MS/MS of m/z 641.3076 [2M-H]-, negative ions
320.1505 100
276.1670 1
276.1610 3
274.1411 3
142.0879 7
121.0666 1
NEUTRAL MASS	321.1576
FORMULA	C17H23NO5
SMILES	C1(C(=O)NCCc2ccc(C(=O)O)cc2OC)CCC(O)CC1
INSTRUMENT	Bruker timsTOF Pro 2
COLLISION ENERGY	40 eV
CCS	239.3
